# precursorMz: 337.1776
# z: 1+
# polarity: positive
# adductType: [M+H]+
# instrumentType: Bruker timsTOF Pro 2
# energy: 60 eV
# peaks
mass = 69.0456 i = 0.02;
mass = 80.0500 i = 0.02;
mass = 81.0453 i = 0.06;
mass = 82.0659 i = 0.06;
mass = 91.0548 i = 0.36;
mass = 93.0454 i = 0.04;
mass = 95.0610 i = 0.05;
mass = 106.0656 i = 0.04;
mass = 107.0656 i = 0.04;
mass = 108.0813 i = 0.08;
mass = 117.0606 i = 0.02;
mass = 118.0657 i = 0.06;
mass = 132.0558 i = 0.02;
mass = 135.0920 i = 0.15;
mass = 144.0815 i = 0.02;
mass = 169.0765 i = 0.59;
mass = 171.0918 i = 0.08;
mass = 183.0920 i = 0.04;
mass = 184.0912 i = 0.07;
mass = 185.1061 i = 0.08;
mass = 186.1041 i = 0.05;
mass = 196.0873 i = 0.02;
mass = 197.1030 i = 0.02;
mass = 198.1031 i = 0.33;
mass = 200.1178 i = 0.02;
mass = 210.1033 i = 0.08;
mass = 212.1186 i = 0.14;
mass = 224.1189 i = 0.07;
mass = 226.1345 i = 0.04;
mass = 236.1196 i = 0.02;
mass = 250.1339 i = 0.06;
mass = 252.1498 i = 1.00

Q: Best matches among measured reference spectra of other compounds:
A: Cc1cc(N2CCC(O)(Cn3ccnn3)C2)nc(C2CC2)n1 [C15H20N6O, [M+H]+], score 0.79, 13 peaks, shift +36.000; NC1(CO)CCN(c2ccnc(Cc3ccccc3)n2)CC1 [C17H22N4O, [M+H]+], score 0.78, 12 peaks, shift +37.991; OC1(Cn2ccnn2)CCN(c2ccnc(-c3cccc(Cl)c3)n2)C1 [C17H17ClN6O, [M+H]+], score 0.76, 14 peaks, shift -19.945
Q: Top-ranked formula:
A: C18H20N6O
Q: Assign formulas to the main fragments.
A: 252.1498 C16H18N3+; 224.1189 C14H14N3+; 212.1186 C13H14N3+; 210.1033 C13H12N3+; 198.1031 C12H12N3+; 171.0918 C11H11N2+; 169.0765 C11H9N2+; 91.0548 C7H7+
Q: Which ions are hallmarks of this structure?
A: 91.0548 = benzyl/tropylium
Q: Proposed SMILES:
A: C1CN(c2ccnc(Cc3ccccc3)n2)CC1(O)Cn1ccnn1
